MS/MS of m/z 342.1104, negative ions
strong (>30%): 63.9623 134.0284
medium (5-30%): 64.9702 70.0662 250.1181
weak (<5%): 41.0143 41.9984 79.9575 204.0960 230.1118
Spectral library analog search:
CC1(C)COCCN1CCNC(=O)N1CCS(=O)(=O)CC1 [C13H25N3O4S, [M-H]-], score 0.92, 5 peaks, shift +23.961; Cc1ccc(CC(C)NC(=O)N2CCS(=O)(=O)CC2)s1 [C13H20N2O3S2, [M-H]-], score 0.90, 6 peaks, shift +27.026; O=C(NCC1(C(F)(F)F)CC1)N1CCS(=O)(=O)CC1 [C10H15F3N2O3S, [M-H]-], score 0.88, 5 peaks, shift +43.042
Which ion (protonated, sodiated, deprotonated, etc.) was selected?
[M-H]-
Exact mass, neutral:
343.1177
Formulas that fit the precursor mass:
C12H20F3N3O3S (-0.2 ppm), C11H23Cl2N5O3 (-0.3 ppm), C17H17N3O5 (+2.5 ppm), C16H22ClNO5 (-2.8 ppm), C15H14FN7O2 (-4.7 ppm); 31 CHNOPSFCl formulas within 5 ppm
What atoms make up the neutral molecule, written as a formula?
C12H20F3N3O3S
Interpreted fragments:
250.1181 C10H15F3N3O-, 204.0960 C8H12F2N3O-, 134.0284 C4H8NO2S-, 70.0662 C4H8N-, 64.9702 HO2S-, 63.9623 O2S-, 41.0143 CHN2-
Structure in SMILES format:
O=C(NCC1CCN(CC(F)(F)F)C1)N1CCS(=O)(=O)CC1
Which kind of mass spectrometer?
Orbitrap ID-X
Collision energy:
NCE 30%
